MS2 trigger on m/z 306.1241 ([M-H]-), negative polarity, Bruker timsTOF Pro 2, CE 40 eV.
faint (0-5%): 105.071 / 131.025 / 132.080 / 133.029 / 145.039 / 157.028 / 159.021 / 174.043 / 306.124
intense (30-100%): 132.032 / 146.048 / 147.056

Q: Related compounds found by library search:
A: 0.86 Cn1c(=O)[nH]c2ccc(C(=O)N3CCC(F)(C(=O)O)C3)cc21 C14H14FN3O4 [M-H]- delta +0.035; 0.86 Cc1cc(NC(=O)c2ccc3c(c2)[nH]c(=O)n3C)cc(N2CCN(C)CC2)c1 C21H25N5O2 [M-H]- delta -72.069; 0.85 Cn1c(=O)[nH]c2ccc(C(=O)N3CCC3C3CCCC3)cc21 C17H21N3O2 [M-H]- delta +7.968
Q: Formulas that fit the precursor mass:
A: C18H17N3O2 (-2.3 ppm), C11H22FN5S2 (+4.3 ppm), C11H17N9S (-4.5 ppm), C13H23ClFN3S (+9.3 ppm); 30 CHNOPSFCl formulas within 10 ppm
Q: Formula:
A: C18H17N3O2
Q: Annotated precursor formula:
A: C18H16N3O2-
Q: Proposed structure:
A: Cn1c(=O)[nH]c2ccc(C(=O)NCC3Cc4ccccc43)cc21
